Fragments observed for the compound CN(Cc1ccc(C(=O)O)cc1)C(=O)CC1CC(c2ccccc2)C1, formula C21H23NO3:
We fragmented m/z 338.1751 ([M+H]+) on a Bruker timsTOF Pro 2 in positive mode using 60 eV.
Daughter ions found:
#M/Z,I,annotation
77.039,0.24,C6H5+
79.055,0.07,C6H7+
91.055,0.10,C7H7+
103.055,0.03,C8H7+
105.070,0.09,C8H9+
107.050,1.00,C7H7O+
135.045,0.24,C8H7O2+
Collision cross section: 187.3
